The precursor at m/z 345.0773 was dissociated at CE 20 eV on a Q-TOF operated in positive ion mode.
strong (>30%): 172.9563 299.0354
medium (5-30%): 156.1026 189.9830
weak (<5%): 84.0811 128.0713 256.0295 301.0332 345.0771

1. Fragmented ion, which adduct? [M+H]+
2. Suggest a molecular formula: C15H18Cl2N2O3
3. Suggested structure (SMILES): CCOC(=O)N1CCC(NC(=O)c2ccc(Cl)c(Cl)c2)CC1
4. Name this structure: ethyl 4-(3,4-dichlorobenzamido)piperidine-1-carboxylate
